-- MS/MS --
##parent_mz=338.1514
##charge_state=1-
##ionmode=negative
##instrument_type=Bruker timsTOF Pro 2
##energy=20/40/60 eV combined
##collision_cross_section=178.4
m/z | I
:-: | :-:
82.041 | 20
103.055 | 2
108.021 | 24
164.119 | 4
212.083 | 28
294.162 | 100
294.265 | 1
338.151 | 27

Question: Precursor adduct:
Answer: [M-H]-
Question: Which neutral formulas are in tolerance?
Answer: C11H23ClFN7O2 (+0.3 ppm), C10H23FN7O3P (+0.8 ppm), C19H21N3O3 (+1.1 ppm), C19H24ClF2N (+6.3 ppm), C17H20F3N3O (+8.3 ppm); 45 CHNOPSFCl formulas within 10 ppm
Question: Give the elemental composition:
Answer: C19H21N3O3
Question: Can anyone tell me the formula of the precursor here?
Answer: C19H20N3O3-
Question: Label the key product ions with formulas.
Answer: 294.162 C18H20N3O-, 212.083 C12H10N3O-, 164.119 C9H14N3-, 108.021 C4H2N3O-, 82.041 C3H4N3-
Question: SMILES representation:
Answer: O=C1OC(C(=O)Nc2ccnn2C2CCCCC2)Cc2ccccc21
